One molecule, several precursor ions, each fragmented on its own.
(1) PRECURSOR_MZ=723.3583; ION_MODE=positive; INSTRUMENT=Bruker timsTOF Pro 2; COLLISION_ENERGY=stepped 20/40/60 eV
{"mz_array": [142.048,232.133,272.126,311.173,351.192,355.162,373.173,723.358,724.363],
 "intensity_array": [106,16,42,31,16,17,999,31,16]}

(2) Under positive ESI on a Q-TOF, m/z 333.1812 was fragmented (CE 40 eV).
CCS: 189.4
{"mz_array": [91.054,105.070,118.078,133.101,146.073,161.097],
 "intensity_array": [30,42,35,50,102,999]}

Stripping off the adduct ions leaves 350.1845 from 723.3583 as [2M+Na]+; 350.1845 from 333.1812 as [M+H-H2O]+.
formula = C18H26N2O5
fragments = from the [M+H-H2O]+ precursor, 161.097 C11H13O+; 146.073 C10H10O+; 133.101 C10H13+; 118.078 C9H10+
smiles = CC(NC(=O)c1ccc(C(C)(C)C)cc1)C(=O)NC(C(=O)O)C(C)O
